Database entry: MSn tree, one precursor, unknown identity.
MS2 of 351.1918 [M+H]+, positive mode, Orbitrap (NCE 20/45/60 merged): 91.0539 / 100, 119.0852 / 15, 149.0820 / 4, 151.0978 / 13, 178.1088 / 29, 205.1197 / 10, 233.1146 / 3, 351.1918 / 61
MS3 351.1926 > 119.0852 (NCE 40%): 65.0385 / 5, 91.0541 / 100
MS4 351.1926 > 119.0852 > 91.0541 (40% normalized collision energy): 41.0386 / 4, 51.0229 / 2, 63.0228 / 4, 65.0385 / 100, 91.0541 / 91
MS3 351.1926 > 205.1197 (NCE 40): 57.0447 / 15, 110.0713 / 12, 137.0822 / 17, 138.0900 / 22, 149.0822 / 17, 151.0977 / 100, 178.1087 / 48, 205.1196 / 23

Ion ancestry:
C19H23N6O+ -(C10H12N6O)-> C9H11+ -(C2H4)-> C7H7+
C19H23N6O+ -(C10H10O)-> C9H13N6+
Elemental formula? C19H22N6O
Molecular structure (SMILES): CCC(C(=O)Nc1cnn(-c2ncc(N(C)C)cn2)c1)c1ccccc1
